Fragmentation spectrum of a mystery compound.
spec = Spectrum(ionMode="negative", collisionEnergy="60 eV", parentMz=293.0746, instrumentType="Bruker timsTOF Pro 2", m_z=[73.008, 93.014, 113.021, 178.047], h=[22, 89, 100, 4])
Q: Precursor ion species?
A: [M-H]-
Q: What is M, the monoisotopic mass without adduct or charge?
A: 294.0816
Q: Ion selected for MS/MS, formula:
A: C14H11F2N2O3-
Q: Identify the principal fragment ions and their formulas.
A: 178.047 C10H6F2N-, 113.021 C6H3F2-, 93.014 C6H2F-, 73.008 C6H-
Q: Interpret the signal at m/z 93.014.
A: C6H2F-
Q: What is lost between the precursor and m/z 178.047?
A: C4H5NO3
Q: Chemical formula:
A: C14H12F2N2O3
Q: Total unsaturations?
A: 9
Q: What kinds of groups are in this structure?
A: amide; imide; benzene ring; aryl fluoride
Q: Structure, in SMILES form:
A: C1CC1N(C(=O)c1ccc(F)c(F)c1)C1CC(=O)NC1=O
